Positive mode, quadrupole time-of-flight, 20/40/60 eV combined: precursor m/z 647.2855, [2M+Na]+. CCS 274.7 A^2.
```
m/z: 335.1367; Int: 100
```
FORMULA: C18H20N2O3
FRAGMENTS: 335.1367 C18H20N2NaO3+
